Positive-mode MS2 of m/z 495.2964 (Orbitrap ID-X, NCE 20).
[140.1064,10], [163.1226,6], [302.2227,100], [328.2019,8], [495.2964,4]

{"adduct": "[M+H]+", "formula": "C28H38N4O4", "smiles": "CCOC(=O)c1c(C)[nH]c(C(=O)N2CCC(C(C)C(=O)N3CCN(c4ccccc4)CC3)CC2)c1C"}
